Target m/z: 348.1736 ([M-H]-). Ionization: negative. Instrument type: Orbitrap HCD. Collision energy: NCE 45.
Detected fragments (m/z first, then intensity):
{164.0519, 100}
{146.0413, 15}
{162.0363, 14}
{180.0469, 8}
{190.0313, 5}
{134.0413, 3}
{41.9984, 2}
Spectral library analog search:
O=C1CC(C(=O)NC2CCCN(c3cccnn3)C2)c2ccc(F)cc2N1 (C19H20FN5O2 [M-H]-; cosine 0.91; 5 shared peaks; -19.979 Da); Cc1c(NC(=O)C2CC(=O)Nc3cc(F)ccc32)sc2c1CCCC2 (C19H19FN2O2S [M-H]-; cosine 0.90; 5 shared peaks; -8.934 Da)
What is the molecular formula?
C18H24FN3O3
Determine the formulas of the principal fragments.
190.0313 C10H5FNO2-; 180.0469 C9H7FNO2-; 164.0519 C9H7FNO-; 162.0363 C9H5FNO-; 146.0413 C9H5FN-
What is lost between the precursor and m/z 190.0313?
C8H18N2O
Any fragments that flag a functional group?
41.9984 = cyanate
Functional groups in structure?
amide, lactam, tertiary amine, benzene ring, morpholine, aryl fluoride
Any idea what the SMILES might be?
CC1(C)CN(CCNC(=O)C2CC(=O)Nc3cc(F)ccc32)CCO1
